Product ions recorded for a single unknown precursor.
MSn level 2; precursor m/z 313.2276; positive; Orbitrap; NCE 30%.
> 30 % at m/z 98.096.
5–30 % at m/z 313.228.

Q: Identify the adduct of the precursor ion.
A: [M+H]+
Q: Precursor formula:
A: C20H29N2O+
Q: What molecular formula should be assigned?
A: C20H28N2O
Q: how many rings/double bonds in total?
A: 8
Q: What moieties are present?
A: amide; tertiary amine; benzene ring; piperidine
Q: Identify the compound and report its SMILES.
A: O=C(CCN1CCCCC1)Nc1c2c(cc3c1CCC3)CCC2
Q: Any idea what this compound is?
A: N-(1,2,3,5,6,7-hexahydro-s-indacen-4-yl)-3-(1-piperidinyl)propanamide
